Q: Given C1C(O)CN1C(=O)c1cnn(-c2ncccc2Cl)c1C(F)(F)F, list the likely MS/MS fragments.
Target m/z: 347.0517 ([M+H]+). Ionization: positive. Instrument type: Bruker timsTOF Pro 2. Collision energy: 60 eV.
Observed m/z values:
Product m/z    Abundance [%]
75.0102        2
76.0183        16
111.9953       100
130.0058       2
139.0064       3
179.0013       15
188.0016       5
206.9979       3
208.0075       11
215.0128       6
225.9986       2
231.0079       6
Ion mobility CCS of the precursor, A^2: 168.9
